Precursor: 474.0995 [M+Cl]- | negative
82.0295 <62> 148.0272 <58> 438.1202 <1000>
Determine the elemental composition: C23H22ClN3O4
Fragment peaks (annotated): 82.0295 C4H4NO-
Suggested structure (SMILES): c1cc(NC(=O)c2c(-c3ccccc3Cl)noc2C)cc2c1N(C)C(=O)C(C)(C)CO2
Instrument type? Orbitrap ID-X, MSn scans merged into one pseudo-MS2
Which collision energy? NCE 15/20/40/60 merged
